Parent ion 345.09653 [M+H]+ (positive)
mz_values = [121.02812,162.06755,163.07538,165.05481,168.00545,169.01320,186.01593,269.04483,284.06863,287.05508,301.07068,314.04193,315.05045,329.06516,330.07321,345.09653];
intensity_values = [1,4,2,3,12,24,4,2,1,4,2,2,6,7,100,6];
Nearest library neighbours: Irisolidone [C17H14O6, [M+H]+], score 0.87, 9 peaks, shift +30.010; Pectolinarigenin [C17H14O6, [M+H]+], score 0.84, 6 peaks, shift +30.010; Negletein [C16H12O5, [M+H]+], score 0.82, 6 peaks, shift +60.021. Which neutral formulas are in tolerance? C12H23ClFN2O2PS (+0.6 ppm), C18H16O7 (-1.0 ppm), C16H16ClF3N2O (-3.1 ppm), C17H19F3S2 (+3.6 ppm), C10H22FN4O2PS2 (-3.9 ppm); 50 CHNOPSFCl formulas within 5 ppm. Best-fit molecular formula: C18H16O7. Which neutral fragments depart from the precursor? CH3 (a methyl radical) to 330.07321. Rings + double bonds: 11. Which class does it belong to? Flavonoids / O-methylated flavonoids. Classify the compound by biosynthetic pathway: Shikimates and Phenylpropanoids / Flavonoids / Flavones. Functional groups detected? phenol; methoxy; benzene ring. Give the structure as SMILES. c1(-c2ccc(OC)c(OC)c2)cc(=O)c2c(O)c(OC)c(O)cc2o1. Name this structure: Eupatilin. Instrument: Orbitrap ID-X. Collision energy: NCE 45.
